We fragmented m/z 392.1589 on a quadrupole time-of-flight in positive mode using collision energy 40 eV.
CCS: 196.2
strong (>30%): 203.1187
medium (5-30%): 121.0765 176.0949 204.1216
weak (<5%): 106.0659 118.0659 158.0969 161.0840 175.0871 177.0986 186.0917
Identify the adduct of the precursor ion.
[M+H]+
neutral_monoisotopic_mass:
391.1508
The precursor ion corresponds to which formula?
C20H21F3N3O2+
Exercise: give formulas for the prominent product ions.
176.0949 C10H12N2O+, 121.0765 C7H9N2+
Give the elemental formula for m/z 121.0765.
C7H9N2+
Going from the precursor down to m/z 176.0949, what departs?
C10H9F3NO
Deduce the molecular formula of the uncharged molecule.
C20H20F3N3O2
What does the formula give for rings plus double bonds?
11
Which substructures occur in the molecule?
amide; lactam; aniline nitrogen; benzene ring; trifluoromethyl
Translate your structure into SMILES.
N(C(=O)C(C)Nc1ccc(N2CCCC2=O)cc1)c1ccccc1C(F)(F)F
